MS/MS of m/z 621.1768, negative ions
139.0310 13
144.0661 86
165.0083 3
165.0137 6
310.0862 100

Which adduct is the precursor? [2M-H]-
Formula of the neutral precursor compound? C15H18ClNO4
Formula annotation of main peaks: 310.0862 C15H17ClNO4-, 144.0661 C6H10NO3-
Total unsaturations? 7
Chemical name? 2-{4-[2-(2-chloro-6-methylphenyl)acetyl]morpholin-2-yl}acetic acid
Identify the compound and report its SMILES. Cc1cccc(Cl)c1CC(=O)N1CCOC(CC(=O)O)C1
Instrument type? Bruker timsTOF Pro 2
CE: 40 eV
Collision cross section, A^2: 237.6
